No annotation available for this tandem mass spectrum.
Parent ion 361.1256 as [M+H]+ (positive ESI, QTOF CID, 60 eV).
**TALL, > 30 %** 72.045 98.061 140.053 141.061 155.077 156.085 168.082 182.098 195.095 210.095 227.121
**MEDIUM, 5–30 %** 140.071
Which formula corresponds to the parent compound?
C15H24N2O4S2
Give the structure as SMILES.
CC(C)(C)c1csc(C2CN(C(=O)CCS(C)(=O)=O)CCO2)n1
